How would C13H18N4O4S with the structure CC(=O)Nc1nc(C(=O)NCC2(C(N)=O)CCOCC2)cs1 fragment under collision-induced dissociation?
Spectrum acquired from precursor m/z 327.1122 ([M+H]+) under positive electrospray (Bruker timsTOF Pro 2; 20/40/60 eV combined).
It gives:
LARGE [>30%] | 126.9970 [C4H3N2OS+]; 169.0074 [C6H5N2O2S+]; 282.0915 [C12H16N3O3S+]; 310.0862 [C13H16N3O4S+]
MEDIUM [5-30%] | 97.0658 [C6H9O+]; 99.0023 [C3H3N2S+]; 171.0033; 186.0343 [C6H8N3O2S+]; 198.0343 [C7H8N3O2S+]; 252.0802 [C11H14N3O2S+]; 312.0852
SMALL [<5%] | 71.9911; 79.0544 [C6H7+]; 128.9921; 264.0807 [C12H14N3O2S+]; 284.0886
Collision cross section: 175.3
